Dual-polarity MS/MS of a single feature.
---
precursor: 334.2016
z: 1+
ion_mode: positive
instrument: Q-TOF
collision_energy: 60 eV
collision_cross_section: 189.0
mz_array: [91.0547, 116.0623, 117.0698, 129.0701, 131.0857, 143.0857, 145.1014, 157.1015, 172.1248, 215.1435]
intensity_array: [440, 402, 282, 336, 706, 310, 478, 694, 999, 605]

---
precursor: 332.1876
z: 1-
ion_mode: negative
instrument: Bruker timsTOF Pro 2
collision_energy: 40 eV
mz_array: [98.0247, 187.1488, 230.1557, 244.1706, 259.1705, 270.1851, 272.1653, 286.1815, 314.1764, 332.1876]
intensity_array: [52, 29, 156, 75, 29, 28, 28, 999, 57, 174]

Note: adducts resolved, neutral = 333.1943 from 334.2016 as [M+H]+; 333.1949 from 332.1876 as [M-H]-.
So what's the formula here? C19H27NO4. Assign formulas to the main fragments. from the [M-H]- precursor, 314.1764 C19H24NO3-; 286.1815 C18H24NO2-; 244.1706 C16H22NO-; 230.1557 C15H20NO-; 98.0247 C4H4NO2-. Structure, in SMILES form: CC(O)(CNC(=O)c1ccc2c(c1)C(C)(C)CCC2(C)C)C(=O)O.
